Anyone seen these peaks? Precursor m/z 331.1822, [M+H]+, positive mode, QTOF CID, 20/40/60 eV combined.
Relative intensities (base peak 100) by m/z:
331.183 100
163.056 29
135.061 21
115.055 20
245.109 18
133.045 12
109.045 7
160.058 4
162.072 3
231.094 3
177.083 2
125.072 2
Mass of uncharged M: 330.1744. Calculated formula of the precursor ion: C19H24FN2O2+. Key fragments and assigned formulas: 245.109 C14H14FN2O+, 135.061 C9H8F+, 133.045 C9H6F+, 109.045 C7H6F+. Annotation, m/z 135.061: C9H8F+. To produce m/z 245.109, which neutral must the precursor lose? C5H10O. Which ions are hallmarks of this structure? 109.045 = fluorobenzyl. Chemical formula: C19H23FN2O2. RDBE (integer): 9. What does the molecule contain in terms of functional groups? benzene ring; aryl fluoride. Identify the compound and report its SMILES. o1c(C=C(C)c2ccccc2F)nnc1C1CCOC1C(C)(C)C.
